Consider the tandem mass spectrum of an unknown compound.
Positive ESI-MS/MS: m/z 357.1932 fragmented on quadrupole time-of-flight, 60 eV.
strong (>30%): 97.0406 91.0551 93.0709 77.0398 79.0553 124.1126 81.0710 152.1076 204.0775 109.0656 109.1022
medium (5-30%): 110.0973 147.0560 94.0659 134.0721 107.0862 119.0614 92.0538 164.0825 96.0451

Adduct [M+H]+ -> M = 357.1932 - 1.0073 = 356.1859 Da
10 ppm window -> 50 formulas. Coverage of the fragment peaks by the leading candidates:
C12H24N10OS +1.1 ppm, 100%
C19H24N4O3 +3.0 ppm, 98%
C14H25ClN8O +5.4 ppm, 98%
C13H25N8O2P +5.9 ppm, 98%
Coverage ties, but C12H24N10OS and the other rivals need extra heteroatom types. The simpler C19H24N4O3 is right (+3.0 ppm; RDBE 10).
Explained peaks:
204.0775 C10H10N3O2+, loss of C9H15NO
152.1076 C9H14NO+, loss of C10H11N3O2
124.1126 C8H14N+, loss of C11H11N3O3
97.0406 C4H5N2O+, loss of C15H20N2O2
93.0709 C7H9+, loss of C12H16N4O3
91.0551 C7H7+, loss of C12H18N4O3
81.0710 C6H9+, loss of C13H16N4O3
79.0553 C6H7+, loss of C13H18N4O3
77.0398 C6H5+, loss of C13H20N4O3; phenyl
Which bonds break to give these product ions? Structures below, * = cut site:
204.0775 *Nc1ccc(OCc2noc(C)n2)cc1
152.1076 *C(=O)CC1CC2CCC(C1)N2
124.1126 *CC1CC2CCC(C1)N2
97.0406 *Cc1noc(C)n1
We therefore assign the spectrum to Cc1nc(COc2ccc(NC(=O)CC3CC4CCC(C3)N4)cc2)no1, a compound of formula C19H24N4O3.
